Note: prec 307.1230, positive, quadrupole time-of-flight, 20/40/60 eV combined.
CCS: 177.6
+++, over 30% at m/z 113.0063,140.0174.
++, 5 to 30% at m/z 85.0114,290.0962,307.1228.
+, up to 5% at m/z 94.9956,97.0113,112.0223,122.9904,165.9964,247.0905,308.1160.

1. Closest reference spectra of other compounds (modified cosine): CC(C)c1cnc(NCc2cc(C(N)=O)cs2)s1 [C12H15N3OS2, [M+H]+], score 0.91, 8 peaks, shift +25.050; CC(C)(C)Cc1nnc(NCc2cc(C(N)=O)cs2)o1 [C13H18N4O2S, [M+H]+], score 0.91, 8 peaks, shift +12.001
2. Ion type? [M+H]+
3. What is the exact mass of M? 306.1150
4. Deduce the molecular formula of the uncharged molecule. C14H18N4O2S
5. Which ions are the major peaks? 290.0962 C14H16N3O2S+; 140.0174 C6H6NOS+; 113.0063 C5H5OS+; 85.0114 C4H5S+
6. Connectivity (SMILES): NC(=O)c1csc(CNc2nnc(CC3CCCC3)o2)c1
